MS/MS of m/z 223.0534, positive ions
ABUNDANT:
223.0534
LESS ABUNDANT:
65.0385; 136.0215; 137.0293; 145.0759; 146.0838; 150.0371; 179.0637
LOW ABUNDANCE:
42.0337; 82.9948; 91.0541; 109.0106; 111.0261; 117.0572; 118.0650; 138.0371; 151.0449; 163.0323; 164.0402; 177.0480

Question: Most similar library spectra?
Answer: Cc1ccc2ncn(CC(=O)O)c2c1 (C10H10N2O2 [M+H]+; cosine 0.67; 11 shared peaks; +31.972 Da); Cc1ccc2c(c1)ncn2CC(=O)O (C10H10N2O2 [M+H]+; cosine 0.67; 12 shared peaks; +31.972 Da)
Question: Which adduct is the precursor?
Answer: [M+H]+
Question: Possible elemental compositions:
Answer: C10H10N2O2S (-0.8 ppm), C9H12ClFO3 (+1.0 ppm), C8H4F2N6 (-1.9 ppm), C7H8F2N2O4 (+4.1 ppm); 8 CHNOPSFCl formulas within 5 ppm
Question: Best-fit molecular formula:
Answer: C10H10N2O2S
Question: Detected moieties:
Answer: carboxylic acid, thiophene, pyrazole
Question: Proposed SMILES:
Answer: Cc1cc(C(=O)O)sc1-c1cnn(C)c1
Question: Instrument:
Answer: Orbitrap ID-X, MSn scans merged into one pseudo-MS2
Question: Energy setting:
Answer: NCE 20/40/45/60 merged
